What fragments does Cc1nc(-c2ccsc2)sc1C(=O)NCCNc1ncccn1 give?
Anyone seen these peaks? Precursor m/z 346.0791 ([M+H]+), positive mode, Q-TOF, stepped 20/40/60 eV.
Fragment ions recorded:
Dominant (over 30%) at m/z 179.9944 [C8H6NS2+],207.9891 [C9H6NOS2+].
Intermediate (5 to 30%) at m/z 70.9955,122.0723 [C6H8N3+],138.9679,165.0779 [C7H9N4O+],182.0003,209.9850,251.0312 [C11H11N2OS2+],346.0794 [C15H16N5OS2+].
Minor (up to 5%) at m/z 110.0069 [C5H4NS+],136.0224,253.0280,328.0690 [C15H14N5S2+].
CCS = 183.1
